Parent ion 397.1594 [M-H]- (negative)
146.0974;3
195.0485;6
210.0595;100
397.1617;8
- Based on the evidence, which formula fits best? C22H26N2O3S
- Write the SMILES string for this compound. C1C(=O)N(c2ccc(C)cc2)CC1CNS(=O)(=O)c1ccc2c(c1)CCCC2
- Instrument: Orbitrap ID-X
- Which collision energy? 45% (normalized)
